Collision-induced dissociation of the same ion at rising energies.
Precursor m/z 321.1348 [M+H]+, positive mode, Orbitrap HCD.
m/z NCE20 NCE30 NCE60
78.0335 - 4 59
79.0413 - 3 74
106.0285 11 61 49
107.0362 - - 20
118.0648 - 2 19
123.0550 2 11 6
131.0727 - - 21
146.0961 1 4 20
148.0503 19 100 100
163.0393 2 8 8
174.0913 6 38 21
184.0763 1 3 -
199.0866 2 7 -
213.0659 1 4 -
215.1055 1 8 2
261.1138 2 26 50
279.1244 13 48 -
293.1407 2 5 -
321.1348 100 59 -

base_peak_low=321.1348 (C18H17N4O2+); base_peak_high=148.0503 (C7H6N3O+)
- Key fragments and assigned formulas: 279.1244 C16H15N4O+, 261.1138 C16H13N4+, 174.0913 C11H12NO+, 148.0503 C7H6N3O+, 146.0961 C10H12N+, 131.0727 C9H9N+, 118.0648 C8H8N+, 79.0413 C5H5N+
- Deduce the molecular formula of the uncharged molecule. C18H16N4O2
- Identify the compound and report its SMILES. Cc1cccc(N2CC(c3noc(-c4ccncc4)n3)CC2=O)c1
